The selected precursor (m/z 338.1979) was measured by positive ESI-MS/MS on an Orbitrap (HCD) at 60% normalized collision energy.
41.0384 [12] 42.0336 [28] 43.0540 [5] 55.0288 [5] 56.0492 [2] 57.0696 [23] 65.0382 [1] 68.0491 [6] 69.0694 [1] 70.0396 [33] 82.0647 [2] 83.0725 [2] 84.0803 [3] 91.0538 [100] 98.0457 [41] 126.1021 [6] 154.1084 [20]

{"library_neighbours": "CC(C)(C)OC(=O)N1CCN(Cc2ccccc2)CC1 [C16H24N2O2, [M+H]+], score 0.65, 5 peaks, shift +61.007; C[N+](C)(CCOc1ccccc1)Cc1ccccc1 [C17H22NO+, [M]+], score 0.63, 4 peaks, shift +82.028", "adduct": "[M+H]+", "candidate_formulas": "C19H23N5O (+1.1 ppm), C11H24F5N5O (+1.5 ppm), C17H28N3O2P (-3.8 ppm), C14H23F4N5 (+4.9 ppm), C15H31NO5S (-5.0 ppm); 12 CHNOPSFCl formulas within 5 ppm", "formula": "C19H23N5O", "fragments": "154.1084 C6H12N5+, 98.0457 C2H4N5+, 91.0538 C7H7+, 57.0696 C4H9+, 43.0540 C3H7+, 41.0384 C3H5+", "smiles": "CCCCn1nnc(NCc2ccc(OCc3ccccc3)cc2)n1"}
